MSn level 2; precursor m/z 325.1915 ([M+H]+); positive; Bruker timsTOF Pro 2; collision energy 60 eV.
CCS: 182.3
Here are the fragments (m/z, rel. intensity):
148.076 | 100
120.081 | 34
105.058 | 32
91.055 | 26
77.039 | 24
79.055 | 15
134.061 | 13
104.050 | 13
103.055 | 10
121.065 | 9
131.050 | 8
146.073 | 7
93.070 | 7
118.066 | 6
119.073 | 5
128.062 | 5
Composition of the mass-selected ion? C20H25N2O2+
Which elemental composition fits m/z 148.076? C9H10NO+
Loss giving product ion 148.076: C11H15NO
Hallmark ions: 91.055 = benzyl/tropylium; 77.039 = phenyl
Determine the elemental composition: C20H24N2O2
Unsaturation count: 10
Enter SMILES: c1cc(C(=O)N2CCCC2c2ccc(OC)cc2)ccc1N(C)C
